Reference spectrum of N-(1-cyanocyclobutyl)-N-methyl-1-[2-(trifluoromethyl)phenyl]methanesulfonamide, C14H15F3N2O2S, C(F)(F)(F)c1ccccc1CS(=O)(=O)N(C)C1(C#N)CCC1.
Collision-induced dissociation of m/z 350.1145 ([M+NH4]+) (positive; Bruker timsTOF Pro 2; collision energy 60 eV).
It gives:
84.0806	114	C5H10N+
109.0451	422	C7H6F+
119.0298	40
133.0456	21
139.0354	39	C8H5F2+
153.0506	25
159.0422	999	C8H6F3+
